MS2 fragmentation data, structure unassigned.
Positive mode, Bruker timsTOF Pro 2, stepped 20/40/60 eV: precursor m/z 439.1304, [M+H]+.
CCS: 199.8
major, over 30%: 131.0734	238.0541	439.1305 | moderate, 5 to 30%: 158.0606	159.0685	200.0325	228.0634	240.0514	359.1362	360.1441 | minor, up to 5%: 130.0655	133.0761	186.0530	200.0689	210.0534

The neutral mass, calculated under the [M+H]+ assumption, is 439.1304 - 1.0073 = 438.1231 Da.
formula_candidates=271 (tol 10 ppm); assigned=C21H21F3N2O3S; error=+1.4 ppm; rdbe=11
Which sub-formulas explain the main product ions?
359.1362 C20H18F3N2O+, loss of CH4O2S
238.0541 C11H12NO3S+, loss of C10H10F3N
228.0634 C11H9F3NO+, loss of C10H13NO2S
200.0325 C9H5F3NO+, loss of C12H17NO2S
158.0606 C10H8NO+, loss of C11H14F3NO2S
131.0734 C9H9N+, loss of C12H13F3NO3S
130.0655 C9H8N+, loss of C12H14F3NO3S
Substructure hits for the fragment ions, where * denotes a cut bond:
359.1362 *N1CCCc2cc(C(=O)N3CCCc4cc(C(F)(F)F)ccc43)ccc21
238.0541 *C(=O)c1ccc2c(c1)CCCN2S(C)(=O)=O
228.0634 *C(=O)N1CCCc2cc(C(F)(F)F)ccc21
Candidate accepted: CS(=O)(=O)N1CCCc2cc(C(=O)N3CCCc4cc(C(F)(F)F)ccc43)ccc21, C21H21F3N2O3S.
